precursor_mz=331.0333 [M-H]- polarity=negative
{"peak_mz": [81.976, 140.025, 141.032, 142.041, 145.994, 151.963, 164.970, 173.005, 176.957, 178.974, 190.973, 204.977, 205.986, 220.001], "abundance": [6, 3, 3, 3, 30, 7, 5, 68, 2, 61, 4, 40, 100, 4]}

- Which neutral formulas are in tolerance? C15H18Cl2O2S (+0.4 ppm), C13H12Cl2F2N4 (-0.4 ppm), C21H10ClFO (+0.5 ppm), C10H15ClF2N2O4S (-1.0 ppm), C14H12N4O2S2 (+1.2 ppm); 113 CHNOPSFCl formulas within 10 ppm
- Which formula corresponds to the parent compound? C14H12N4O2S2
- Parent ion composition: C14H11N4O2S2-
- Annotated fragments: 220.001 C9H6N3S2-, 205.986 C8H4N3S2-, 190.973 C8H3N2S2-
- Mass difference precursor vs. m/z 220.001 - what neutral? C5H5NO2
- Canonical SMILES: CNC(=O)C1(C(=O)Nc2nc3ccc4scnc4c3s2)CC1
- Instrument: Bruker timsTOF Pro 2
- Energy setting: 60 eV
- CCS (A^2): 178.3
